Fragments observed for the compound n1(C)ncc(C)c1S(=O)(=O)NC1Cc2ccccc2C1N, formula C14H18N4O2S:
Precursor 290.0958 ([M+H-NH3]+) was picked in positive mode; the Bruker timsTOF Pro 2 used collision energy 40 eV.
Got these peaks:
High [> 30 %]: 103.0546 [C8H7+] 130.0657 [C9H8N+] 111.0557. Mid [5–30 %]: 159.0228 83.0612 [C4H7N2+] 95.0613 [C5H7N2+] 77.0390 [C6H5+].
